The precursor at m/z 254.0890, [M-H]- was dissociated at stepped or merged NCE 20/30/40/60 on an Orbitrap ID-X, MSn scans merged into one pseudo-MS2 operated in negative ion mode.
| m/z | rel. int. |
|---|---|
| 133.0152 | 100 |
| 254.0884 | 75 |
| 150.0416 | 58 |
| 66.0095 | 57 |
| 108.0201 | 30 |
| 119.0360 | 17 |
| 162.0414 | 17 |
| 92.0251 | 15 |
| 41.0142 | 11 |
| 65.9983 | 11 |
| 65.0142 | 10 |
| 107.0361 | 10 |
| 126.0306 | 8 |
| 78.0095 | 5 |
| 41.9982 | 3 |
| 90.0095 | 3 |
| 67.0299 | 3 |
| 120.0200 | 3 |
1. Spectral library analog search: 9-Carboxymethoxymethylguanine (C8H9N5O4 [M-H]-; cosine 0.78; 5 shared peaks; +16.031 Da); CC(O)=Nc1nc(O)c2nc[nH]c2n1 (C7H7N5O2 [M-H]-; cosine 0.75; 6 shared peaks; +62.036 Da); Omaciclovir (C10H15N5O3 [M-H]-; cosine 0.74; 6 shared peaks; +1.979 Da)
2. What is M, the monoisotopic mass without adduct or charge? 255.0968
3. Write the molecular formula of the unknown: C9H13N5O4
4. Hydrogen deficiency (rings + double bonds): 6
5. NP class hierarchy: Alkaloids > Pseudoalkaloids
6. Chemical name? Ganciclovir
7. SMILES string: n1c(N)[nH]c2c(ncn2COC(CO)CO)c1=O
8. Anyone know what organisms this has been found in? Homo sapiens, Acremonium persicinum
